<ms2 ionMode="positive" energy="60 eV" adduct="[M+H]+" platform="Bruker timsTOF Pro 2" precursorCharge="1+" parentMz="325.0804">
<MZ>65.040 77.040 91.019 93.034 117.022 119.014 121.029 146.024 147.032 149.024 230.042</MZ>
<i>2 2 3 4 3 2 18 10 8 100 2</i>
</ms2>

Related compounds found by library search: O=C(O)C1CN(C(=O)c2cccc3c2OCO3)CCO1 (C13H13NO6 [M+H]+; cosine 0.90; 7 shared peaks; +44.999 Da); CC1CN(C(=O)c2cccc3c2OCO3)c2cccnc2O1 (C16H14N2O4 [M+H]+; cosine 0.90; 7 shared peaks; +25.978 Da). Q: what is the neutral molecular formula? C15H11F3N2O3. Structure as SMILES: O=C(c1cccc2c1OCO2)N(CC(F)(F)F)c1ccccn1.
